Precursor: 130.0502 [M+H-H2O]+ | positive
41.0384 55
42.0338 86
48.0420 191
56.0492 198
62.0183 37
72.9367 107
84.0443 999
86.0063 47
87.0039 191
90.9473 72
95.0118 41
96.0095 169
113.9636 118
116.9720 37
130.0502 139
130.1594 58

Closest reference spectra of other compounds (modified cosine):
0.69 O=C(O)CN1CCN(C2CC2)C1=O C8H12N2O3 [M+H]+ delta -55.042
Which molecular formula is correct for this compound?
C5H9NO4
Which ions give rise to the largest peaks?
84.0443 C4H6NO+; 56.0492 C3H6N+; 42.0338 C2H4N+
What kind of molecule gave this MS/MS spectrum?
Organic acids and derivatives > Carboxylic acids and derivatives > Amino acids, peptides, and analogues
Please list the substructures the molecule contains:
carboxylic acid; primary amine
Assigned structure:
OC(=O)C(N)CCC(=O)O
Compound:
L-glutamic acid
Instrument:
Orbitrap ID-X
Which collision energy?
stepped or merged NCE 20/30/60
